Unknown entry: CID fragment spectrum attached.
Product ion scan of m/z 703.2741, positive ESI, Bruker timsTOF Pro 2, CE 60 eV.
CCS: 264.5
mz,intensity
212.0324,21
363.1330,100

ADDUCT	[2M+Na]+
NEUTRAL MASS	340.1423
PRECURSOR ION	C38H40N4NaO8+
FORMULA	C19H20N2O4
GROUPS	carboxylic acid, amide, benzene ring, pyrrolidine
SMILES	c1ccccc1-c1nc(C(=O)N2C(C(=O)O)CC3CCCCC32)co1
